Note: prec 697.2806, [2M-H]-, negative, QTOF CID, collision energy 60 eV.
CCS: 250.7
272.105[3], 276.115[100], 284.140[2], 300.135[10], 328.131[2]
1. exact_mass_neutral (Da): 349.1438
2. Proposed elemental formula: C17H20FN3O4
3. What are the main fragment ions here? 300.135 C16H18N3O3-, 276.115 C14H15FN3O2-
4. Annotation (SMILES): Cc1nn(C(C)C)cc1C(=O)Nc1ccc(OC(C)C(=O)O)c(F)c1
